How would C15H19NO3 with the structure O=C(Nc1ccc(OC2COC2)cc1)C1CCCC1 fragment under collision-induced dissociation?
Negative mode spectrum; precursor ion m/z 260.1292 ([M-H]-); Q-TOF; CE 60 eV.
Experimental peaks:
78.035 : 561 [C5H4N-] | 106.029 : 190 [C6H4NO-] | 107.039 : 22 [C6H5NO-] | 119.050 : 30 [C8H7O-] | 134.026 : 999 [C7H4NO2-].
CCS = 171.2
